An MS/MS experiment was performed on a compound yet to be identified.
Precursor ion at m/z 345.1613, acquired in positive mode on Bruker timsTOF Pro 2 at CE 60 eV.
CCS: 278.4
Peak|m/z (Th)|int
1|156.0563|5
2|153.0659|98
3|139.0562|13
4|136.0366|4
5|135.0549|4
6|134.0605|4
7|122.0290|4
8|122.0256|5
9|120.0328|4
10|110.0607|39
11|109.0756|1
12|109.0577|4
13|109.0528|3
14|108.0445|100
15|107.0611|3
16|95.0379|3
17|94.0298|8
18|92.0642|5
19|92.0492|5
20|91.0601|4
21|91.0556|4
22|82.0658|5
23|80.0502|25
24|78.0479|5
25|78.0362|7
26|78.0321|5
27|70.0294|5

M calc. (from [M+H]+): 345.1613 - 1.0073 = 344.1540 Da
Elemental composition C19H21FN2O3 (+1.2 ppm, RDBE 10), picked from 60 formulas within 10 ppm.
Annotated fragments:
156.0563 C11H8O+, loss of C8H14FN2O2
153.0659 C7H9N2O2+, loss of C12H13FO
139.0562 C8H8FO+, loss of C11H14N2O2
108.0445 C6H6NO+, loss of C13H16FNO2
82.0658 C5H8N+, loss of C14H14FNO3
Identified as CC(NC(=O)c1ccc(=O)n(C)c1)c1ccc(OCC2CC2)c(F)c1 (molecular formula C19H21FN2O3).
